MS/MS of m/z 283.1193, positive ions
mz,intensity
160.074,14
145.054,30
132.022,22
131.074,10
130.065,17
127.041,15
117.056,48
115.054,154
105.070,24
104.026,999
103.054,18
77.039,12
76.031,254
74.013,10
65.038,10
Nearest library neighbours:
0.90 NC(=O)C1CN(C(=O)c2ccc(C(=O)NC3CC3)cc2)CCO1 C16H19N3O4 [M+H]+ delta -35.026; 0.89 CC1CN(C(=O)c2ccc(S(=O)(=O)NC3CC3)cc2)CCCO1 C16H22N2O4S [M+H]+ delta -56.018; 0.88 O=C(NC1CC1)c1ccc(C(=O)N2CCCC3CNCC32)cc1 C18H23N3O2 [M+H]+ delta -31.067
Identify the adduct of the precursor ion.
[M+H]+
Mass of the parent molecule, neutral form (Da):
282.1117
Composition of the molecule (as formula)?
C15H14N4O2
Functional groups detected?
amide; benzene ring
Can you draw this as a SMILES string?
O=C(Nc1cnccn1)c1ccc(C(=O)NC2CC2)cc1
Which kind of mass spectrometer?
Bruker timsTOF Pro 2
CE:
60 eV
CCS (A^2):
174.7
